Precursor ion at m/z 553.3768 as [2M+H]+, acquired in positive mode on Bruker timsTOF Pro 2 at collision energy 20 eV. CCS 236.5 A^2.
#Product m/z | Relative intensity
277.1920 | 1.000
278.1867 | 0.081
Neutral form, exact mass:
276.1838
Elemental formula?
C16H24N2O2
Fragment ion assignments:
277.1920 C16H25N2O2+
